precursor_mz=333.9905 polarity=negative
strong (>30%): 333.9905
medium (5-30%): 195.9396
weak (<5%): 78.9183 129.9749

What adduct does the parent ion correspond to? [M-H]-
What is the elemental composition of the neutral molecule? C15H14BrNOS
Note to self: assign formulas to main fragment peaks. 195.9396 C7H3BrNO-
What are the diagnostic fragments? 78.9183 = bromide
Substructure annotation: amide; benzene ring; thiophene; aryl bromide
Assigned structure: c1cc(Br)ccc1NC(=O)c1cc2c(s1)CCCC2
Compound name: N-(4-bromophenyl)-4,5,6,7-tetrahydro-1-benzothiophene-2-carboxamide
Instrument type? Orbitrap ID-X
CE: 20% (normalized)
